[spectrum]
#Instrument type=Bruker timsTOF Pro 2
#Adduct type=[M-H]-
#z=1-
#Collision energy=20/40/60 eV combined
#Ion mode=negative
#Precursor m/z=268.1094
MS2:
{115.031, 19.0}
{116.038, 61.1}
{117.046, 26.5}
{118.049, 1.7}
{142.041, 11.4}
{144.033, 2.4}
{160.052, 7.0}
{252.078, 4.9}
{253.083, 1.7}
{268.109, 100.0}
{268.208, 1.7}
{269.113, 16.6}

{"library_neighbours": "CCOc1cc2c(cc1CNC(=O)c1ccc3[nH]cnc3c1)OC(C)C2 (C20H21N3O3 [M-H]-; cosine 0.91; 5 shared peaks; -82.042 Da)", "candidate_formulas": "C15H15N3O2 (+0.9 ppm), C8H15N9S (-1.6 ppm), C9H20ClN3O4 (+9.1 ppm); 19 CHNOPSFCl formulas within 10 ppm", "formula": "C15H15N3O2", "fragments": "117.046 C7H5N2-, 116.038 C7H4N2-, 115.031 C7H3N2-", "groups": "amide, benzene ring, furan, imidazole", "smiles": "Cc1ccc(C(C)NC(=O)c2ccc3[nH]cnc3c2)o1"}
